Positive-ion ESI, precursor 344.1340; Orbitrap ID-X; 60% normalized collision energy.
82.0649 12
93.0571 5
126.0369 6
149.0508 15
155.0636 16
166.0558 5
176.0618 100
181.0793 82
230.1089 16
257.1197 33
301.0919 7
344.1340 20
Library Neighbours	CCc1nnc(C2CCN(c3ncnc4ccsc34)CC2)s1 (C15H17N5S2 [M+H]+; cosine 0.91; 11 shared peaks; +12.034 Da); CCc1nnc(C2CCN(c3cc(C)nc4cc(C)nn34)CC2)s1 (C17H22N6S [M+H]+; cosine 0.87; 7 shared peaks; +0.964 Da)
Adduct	[M+H]+
Formula	C17H18FN5S
Fragments	230.1089 C13H13FN3+, 181.0793 C9H13N2S+, 176.0618 C9H7FN3+, 155.0636 C7H11N2S+, 149.0508 C8H6FN2+
Groups	benzene ring, piperidine, pyrimidine, aryl fluoride
Smiles	CCc1nnc(C2CCN(c3ncnc4ccc(F)cc34)CC2)s1
